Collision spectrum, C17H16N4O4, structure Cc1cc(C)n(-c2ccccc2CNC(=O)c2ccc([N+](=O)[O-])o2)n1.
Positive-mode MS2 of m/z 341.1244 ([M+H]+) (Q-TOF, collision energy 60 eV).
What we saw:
115.055;56 | 117.058;31 [C8H7N+] | 129.058;36 | 143.074;100 | 167.074;53 [C12H9N+] | 169.077;70 [C11H9N2+] | 170.084;53 [C11H10N2+] | 185.108;40 [C12H13N2+]
Collision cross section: 181.7
